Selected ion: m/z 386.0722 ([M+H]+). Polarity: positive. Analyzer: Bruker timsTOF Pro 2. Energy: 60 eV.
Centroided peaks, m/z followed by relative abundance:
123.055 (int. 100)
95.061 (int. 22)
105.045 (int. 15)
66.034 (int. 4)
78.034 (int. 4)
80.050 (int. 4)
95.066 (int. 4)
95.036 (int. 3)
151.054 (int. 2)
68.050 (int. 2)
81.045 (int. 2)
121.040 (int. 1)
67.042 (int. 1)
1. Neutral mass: 385.0652
2. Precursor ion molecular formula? C19H17ClN3O2S+
3. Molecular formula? C19H16ClN3O2S
4. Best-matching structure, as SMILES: n1(CC(=O)Nc2ccc(Sc3ccccc3Cl)cc2)nc(C)ccc1=O
5. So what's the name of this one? N-{4-[(2-chlorophenyl)sulfanyl]phenyl}-2-(3-methyl-6-oxo-1,6-dihydropyridazin-1-yl)acetamide
